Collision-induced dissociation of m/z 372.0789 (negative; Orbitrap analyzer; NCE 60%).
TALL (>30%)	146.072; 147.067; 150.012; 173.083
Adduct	[M+Cl]-
Candidate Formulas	C18H15F4NO (+1.5 ppm), C16H15N7S (-4.3 ppm), C21H14F3N (+4.9 ppm); 36 CHNOPSFCl formulas within 5 ppm
Formula	C16H15N7S
Fragments	173.083 C9H9N4-, 147.067 C7H7N4-, 146.072 C8H8N3-
Groups	thiophene, pyrazole, pyrimidine
Smiles	Cc1cc(NC2CN(c3ncnc4ccsc34)C2)n2nccc2n1
